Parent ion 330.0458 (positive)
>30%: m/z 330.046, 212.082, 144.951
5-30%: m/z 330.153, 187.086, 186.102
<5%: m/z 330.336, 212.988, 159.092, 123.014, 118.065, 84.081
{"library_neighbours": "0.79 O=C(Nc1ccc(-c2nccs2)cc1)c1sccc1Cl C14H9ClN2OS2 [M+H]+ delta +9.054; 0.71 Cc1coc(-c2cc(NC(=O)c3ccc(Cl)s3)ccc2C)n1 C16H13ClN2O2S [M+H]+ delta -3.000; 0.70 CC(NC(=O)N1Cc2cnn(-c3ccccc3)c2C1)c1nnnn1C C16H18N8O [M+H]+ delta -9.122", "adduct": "[M+H]+", "neutral_mass": "329.0390", "formula": "C16H12ClN3OS", "fragments": "212.082 C12H10N3O+; 186.102 C11H12N3+; 144.951 C5H2ClOS+", "smiles": "Cc1ccc(-c2ncc(NC(=O)c3ccc(Cl)s3)cn2)cc1", "instrument": "Orbitrap ID-X", "collision_energy": "merged NCE 20/45/60"}
